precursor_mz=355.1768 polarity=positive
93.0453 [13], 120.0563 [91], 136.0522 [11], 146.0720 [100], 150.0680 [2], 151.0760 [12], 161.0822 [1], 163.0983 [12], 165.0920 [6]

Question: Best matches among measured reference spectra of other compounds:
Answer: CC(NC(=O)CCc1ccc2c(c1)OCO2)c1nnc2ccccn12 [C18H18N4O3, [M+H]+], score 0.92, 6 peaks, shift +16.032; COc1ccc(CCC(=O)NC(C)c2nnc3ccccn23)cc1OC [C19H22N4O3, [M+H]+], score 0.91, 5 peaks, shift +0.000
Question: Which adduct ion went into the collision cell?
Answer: [M+H]+
Question: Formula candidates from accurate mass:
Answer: C19H22N4O3 (+0.9 ppm), C16H32Cl2N2S (+9.0 ppm), C16H23F5N2O (-10.0 ppm); 54 CHNOPSFCl formulas within 10 ppm
Question: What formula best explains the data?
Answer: C19H22N4O3
Question: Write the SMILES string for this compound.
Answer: C(C)(NC(=O)CCc1cccc(OC)c1OC)c1nnc2ccccn12
Question: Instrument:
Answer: Bruker timsTOF Pro 2
Question: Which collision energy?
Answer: 40 eV
Question: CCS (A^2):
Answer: 172.5
